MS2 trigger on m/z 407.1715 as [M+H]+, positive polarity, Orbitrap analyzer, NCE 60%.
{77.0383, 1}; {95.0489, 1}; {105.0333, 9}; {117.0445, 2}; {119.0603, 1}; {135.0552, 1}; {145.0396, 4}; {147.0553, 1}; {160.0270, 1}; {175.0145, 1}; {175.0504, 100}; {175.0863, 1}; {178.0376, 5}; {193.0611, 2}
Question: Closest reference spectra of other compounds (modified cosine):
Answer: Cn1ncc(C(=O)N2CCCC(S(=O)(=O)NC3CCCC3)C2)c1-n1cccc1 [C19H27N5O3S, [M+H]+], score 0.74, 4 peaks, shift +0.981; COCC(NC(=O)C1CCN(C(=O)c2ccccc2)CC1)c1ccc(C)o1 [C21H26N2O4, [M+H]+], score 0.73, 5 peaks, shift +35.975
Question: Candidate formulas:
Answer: C22H22N4O4 (+0.3 ppm), C19H26ClF3N2O2 (+1.8 ppm), C18H31Cl2F3O2 (-2.7 ppm), C13H29Cl2FN6O3 (-4.9 ppm); 73 CHNOPSFCl formulas within 5 ppm
Question: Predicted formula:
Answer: C22H22N4O4
Question: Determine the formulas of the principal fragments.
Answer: 175.0504 C9H7N2O2+, 145.0396 C8H5N2O+, 105.0333 C7H5O+
Question: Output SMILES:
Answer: COc1ccnc2[nH]cc(C(=O)C(=O)N3CCN(C(=O)c4ccccc4)CC3C)c12
